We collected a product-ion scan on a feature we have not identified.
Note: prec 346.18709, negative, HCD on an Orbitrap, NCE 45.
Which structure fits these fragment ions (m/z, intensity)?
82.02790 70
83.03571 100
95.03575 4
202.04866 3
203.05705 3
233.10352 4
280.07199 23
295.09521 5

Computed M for [M-H]-: 346.18709 + 1.0073 = 347.1944
There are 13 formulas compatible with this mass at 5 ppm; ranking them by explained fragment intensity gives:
C12H26ClN9O -1.5 ppm, 87%
C17H25N5O3 -4.0 ppm, 87%
C15H24F3N5O +3.1 ppm, 85%
Fragment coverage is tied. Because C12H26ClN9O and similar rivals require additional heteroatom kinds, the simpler C17H25N5O3 is chosen (-4.0 ppm; RDBE 8).
Reading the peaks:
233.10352 C11H13N4O2-, loss of C6H11NO
202.04866 C9H6N4O2-, loss of C8H18NO
95.03575 C3H3N4-, loss of C14H21NO3
83.03571 C2H3N4-, loss of C15H21NO3
82.02790 C2H2N4-, loss of C15H22NO3
Possible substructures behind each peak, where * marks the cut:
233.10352 *Oc1ccc(CNc2ncn[nH]2)cc1OCC
202.04866 *Oc1ccc(CNc2ncn[nH]2)cc1O*
95.03575 *CNc1ncn[nH]1
83.03571 *Nc1ncn[nH]1
Everything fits CCOc1cc(CNc2ncn[nH]2)ccc1OCC(=O)NC(C)(C)C, a C17H25N5O3 molecule.
